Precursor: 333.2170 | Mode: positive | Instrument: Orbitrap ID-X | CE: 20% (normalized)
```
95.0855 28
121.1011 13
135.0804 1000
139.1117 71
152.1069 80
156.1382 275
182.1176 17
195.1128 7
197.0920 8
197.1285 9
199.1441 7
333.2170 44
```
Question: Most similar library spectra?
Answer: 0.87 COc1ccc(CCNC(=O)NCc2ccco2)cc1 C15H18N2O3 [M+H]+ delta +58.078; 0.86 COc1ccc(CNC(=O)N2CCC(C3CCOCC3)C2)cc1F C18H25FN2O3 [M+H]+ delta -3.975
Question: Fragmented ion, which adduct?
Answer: [M+H]+
Question: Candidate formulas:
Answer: C9H26F2N8O3 (+0.4 ppm), C19H28N2O3 (-0.8 ppm), C12H28N8OS (-2.9 ppm), C14H28F4N2O2 (+3.1 ppm), C12H25FN8O2 (+3.8 ppm); 10 CHNOPSFCl formulas within 5 ppm
Question: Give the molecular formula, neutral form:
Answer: C19H28N2O3
Question: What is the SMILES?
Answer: N(C(=O)NCc1ccc(C)c(OC)c1)C1CCCC12CCOCC2
